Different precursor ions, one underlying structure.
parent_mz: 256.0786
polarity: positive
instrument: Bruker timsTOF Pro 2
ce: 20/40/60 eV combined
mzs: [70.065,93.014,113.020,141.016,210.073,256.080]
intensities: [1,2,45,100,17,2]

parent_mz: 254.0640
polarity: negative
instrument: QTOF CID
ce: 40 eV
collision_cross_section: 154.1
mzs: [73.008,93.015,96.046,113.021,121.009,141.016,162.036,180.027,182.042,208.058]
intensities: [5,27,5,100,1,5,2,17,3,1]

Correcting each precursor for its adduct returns 255.0713 from 256.0786 as [M+H]+, 255.0713 from 254.0640 as [M-H]-.
1. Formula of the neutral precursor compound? C12H11F2NO3
2. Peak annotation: from the [M+H]+ precursor, 210.073 C11H10F2NO+; 141.016 C7H3F2O+; 113.020 C6H3F2+
3. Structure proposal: O=C(O)C1CCCN1C(=O)c1ccc(F)c(F)c1
